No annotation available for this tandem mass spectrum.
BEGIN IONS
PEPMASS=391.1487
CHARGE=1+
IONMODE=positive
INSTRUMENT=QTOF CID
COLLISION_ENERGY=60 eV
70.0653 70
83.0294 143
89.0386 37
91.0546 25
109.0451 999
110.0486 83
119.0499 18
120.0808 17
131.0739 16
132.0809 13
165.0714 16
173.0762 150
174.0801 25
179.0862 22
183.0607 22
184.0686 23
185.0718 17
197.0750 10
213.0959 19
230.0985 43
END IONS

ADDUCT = [M+H]+
NEUTRAL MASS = 390.1413
PRECURSOR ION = C20H24FN2O3S+
FRAGMENTS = 109.0451 C7H6F+; 89.0386 C7H5+; 70.0653 C4H8N+
DIAGNOSTIC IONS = 109.0451 = fluorobenzyl, 91.0546 = benzyl/tropylium, 70.0653 = pyrrolinium (proline/pyrrolidine immonium)
FORMULA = C20H23FN2O3S
RDBE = 10
GROUPS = amide, sulfonamide, benzene ring, pyrrolidine, aryl fluoride
SMILES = Cc1ccc(S(=O)(=O)N2CCCC2)cc1C(=O)N(C)Cc1cccc(F)c1
NAME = N-[(3-fluorophenyl)methyl]-N,2-dimethyl-5-(pyrrolidine-1-sulfonyl)benzamide
